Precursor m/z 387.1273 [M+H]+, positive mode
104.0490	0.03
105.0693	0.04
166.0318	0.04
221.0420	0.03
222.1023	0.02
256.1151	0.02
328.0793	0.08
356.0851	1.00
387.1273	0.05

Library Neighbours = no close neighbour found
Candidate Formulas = C22H18N4OS (-0.3 ppm), C10H18F3N8O3P (+2.2 ppm), C13H18N6O8 (+3.7 ppm), C24H19ClN2O (+3.7 ppm); 74 CHNOPSFCl formulas within 5 ppm
Formula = C22H18N4OS
Precursor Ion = C22H19N4OS+
Name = Axitinib
Smiles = CNC(=O)c1ccccc1Sc1ccc2c(C=Cc3ccccn3)n[nH]c2c1
Instrument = Orbitrap ID-X
Collision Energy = NCE 30
